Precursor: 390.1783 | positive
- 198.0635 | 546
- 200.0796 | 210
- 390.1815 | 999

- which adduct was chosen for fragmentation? [M+Na]+
- Possible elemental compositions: C19H27F2N3S (-0.8 ppm), C21H25N3O3 (-1.4 ppm), C13H27ClFN7O2 (-2.2 ppm), C16H28F3N3OS (-3.9 ppm); 24 CHNOPSFCl formulas within 5 ppm
- Assigned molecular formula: C21H25N3O3
- If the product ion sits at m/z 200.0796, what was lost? C12H14O2
- Tentative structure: Cc1ccc(OCCCC(=O)N2CCCc3ccc(C(N)=O)nc32)cc1C
- Instrument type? Orbitrap ID-X
- Which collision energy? stepped or merged NCE 20/45/60
